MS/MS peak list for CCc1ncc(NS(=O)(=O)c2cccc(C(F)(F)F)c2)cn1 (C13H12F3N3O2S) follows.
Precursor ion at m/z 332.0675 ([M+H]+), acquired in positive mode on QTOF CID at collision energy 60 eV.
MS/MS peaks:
68.0373 2
81.0449 3
95.0608 49
108.0564 6
122.0718 100
CCS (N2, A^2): 172.7
